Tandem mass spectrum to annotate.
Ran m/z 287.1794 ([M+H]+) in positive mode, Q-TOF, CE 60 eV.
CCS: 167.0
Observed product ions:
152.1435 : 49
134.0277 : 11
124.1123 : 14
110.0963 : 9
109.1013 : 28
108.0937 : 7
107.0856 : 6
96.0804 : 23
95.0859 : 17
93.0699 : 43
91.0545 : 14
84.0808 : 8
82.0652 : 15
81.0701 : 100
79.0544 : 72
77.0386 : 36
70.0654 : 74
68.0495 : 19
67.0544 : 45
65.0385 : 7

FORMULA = C14H26N2O2S
SMILES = O=S(=O)(N1CCCC1)N1CCC2(CCCCC2)CC1
NAME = 3-(pyrrolidine-1-sulfonyl)-3-azaspiro[5.5]undecane
